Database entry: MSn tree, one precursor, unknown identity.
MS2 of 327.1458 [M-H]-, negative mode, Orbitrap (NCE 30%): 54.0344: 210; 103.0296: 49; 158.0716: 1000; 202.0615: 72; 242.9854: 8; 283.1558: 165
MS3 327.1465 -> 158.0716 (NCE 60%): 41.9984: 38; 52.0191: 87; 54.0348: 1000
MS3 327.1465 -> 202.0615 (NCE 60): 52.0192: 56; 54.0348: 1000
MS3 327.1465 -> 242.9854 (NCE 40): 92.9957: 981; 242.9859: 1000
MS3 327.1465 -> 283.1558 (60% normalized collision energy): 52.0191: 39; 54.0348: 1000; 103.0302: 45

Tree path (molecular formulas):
C17H19N4O3- -(C8H11NO3)-> C9H8N3-
C17H19N4O3- -(C7H11NO)-> C10H8N3O2-
C17H19N4O3- -(CO2)-> C16H19N4O-
{"formula": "C17H20N4O3", "smiles": "Cn1nc(-c2ccncc2)cc1C(=O)N1CCCCC1CC(=O)O"}
